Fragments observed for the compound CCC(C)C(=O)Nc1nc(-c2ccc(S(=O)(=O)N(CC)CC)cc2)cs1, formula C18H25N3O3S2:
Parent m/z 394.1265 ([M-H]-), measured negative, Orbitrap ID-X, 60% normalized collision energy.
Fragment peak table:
258.0821(100) (C14H14N2OS-);125.0716(71);174.0252(31);189.0123(18);261.0692(14)
147.0322(13);177.0123(11);173.0173(9) (C9H5N2S-);201.0121(9) (C10H5N2OS-);57.9752(6) (CNS-)
229.0975(5);158.0066(5);156.0485(4) (C7H10NOS-);145.0404(4);309.0601(3)
262.0771(3);71.9909(3) (C2H2NS-);231.0714(3);173.0351(3);70.9831(3)
